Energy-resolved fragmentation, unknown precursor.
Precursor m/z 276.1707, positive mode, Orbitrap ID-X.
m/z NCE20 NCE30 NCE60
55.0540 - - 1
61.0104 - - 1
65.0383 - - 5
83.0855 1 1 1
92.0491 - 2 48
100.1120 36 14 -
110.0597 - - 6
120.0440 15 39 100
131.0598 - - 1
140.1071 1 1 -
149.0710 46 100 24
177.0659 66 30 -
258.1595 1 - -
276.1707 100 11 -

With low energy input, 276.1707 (C15H22N3O2+) is the prominent product ion; with high energy input, 120.0440 (C7H6NO+) is.
Adduct: [M+H]+
Fragments: 177.0659 C9H9N2O2+, 149.0710 C8H9N2O+, 120.0440 C7H6NO+, 100.1120 C6H14N+, 92.0491 C6H6N+
Formula: C15H21N3O2
Smiles: Cc1ncccc1C(=O)NCC(=O)NC1CCCCC1
